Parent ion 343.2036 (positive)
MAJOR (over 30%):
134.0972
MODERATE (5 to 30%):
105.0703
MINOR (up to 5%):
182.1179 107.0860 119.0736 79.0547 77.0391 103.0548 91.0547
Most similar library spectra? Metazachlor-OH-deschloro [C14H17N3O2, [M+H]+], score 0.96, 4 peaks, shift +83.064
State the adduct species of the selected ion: [M+NH4]+
Molecular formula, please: C17H27NO3S
Top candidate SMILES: Cc1ccc(CNC2CCCC2S(C)(=O)=O)c(OC(C)C)c1
MS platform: Bruker timsTOF Pro 2
Energy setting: 40 eV
Collision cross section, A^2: 191.9
